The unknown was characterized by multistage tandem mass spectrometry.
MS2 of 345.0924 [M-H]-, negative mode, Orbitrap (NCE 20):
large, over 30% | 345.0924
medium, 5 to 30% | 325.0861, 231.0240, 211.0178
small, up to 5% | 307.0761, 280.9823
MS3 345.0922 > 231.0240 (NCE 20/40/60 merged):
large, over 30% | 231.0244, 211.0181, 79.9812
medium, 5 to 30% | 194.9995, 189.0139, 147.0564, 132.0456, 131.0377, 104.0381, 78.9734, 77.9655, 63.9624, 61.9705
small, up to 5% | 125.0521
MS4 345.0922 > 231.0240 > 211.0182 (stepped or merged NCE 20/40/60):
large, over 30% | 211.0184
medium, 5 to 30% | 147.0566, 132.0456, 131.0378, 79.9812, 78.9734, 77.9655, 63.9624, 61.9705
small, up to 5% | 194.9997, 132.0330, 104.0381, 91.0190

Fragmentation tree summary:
C14H18FN2O5S- -(C6H10O2)-> C8H8FN2O3S- -(FH)-> C8H7N2O3S-
Formula: C14H19FN2O5S
Smiles: CC(=O)Nc1cc(S(=O)(=O)NC(C)(C)CCC(=O)O)ccc1F
Name: 4-(3-acetamido-4-fluorobenzenesulfonamido)-4-methylpentanoic acid
